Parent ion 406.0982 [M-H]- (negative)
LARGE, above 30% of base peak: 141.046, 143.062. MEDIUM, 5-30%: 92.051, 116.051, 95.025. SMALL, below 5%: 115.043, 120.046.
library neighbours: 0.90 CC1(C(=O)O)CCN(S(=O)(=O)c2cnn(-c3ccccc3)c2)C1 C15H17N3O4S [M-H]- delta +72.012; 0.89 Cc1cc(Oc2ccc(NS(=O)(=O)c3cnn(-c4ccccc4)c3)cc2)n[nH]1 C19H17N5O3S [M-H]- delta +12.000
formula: C20H17N5O3S
smiles: c1cc(NS(=O)(=O)c2cnn(-c3ccccc3)c2)c(C)cc1Oc1ncccn1
instrument: Bruker timsTOF Pro 2
collision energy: 60 eV
ccs: 199.9
